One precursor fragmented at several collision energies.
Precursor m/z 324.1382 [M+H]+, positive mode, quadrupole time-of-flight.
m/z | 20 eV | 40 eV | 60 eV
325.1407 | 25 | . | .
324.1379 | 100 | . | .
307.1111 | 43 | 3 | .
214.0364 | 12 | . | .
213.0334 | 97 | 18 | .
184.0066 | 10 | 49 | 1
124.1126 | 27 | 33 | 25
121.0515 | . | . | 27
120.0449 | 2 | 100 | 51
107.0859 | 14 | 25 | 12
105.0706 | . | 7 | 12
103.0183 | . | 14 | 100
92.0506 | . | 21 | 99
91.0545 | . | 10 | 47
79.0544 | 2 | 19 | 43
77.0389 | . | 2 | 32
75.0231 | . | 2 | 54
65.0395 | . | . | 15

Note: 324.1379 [C15H22N3O3S+] is the top peak at low CE, replaced by 103.0183 [C7H3O+] once the energy is high.
Product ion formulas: 307.1111 C15H19N2O3S+; 213.0334 C8H9N2O3S+; 184.0066 C7H6NO3S+; 124.1126 C8H14N+; 121.0515 C7H7NO+; 120.0449 C7H6NO+; 107.0859 C8H11+; 105.0706 C8H9+. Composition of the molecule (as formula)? C15H21N3O3S. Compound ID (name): 3-{[1-(aminomethyl)-2-azabicyclo[2.2.2]octan-2-yl]sulfonyl}benzamide. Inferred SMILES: NCC12CCC(CC1)CN2S(=O)(=O)c1cccc(C(N)=O)c1.
